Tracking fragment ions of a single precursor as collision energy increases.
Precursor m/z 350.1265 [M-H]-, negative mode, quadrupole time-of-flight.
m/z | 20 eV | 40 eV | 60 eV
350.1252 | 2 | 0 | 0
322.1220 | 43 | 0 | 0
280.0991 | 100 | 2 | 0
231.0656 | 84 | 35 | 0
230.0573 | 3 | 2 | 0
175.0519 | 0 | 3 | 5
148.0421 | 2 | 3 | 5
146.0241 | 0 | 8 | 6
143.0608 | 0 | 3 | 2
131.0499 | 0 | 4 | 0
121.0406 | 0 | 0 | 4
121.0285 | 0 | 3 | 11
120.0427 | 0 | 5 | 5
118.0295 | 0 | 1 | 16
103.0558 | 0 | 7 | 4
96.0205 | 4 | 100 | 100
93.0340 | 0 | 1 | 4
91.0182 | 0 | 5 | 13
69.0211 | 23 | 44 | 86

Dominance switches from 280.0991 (C17H14NO3-) to 96.0205 (C3H2N3O-) across the collision energy range.
- Annotate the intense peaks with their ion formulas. 280.0991 C17H14NO3-, 121.0285 C7H5O2-, 118.0295 C7H4NO-, 96.0205 C3H2N3O-, 91.0182 C6H3O-, 69.0211 CHN4-
- State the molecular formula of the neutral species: C18H17N5O3
- Putative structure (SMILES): c1ccc(CC(C(=O)NCc2ccc3c(c2)OCO3)n2cnnn2)cc1
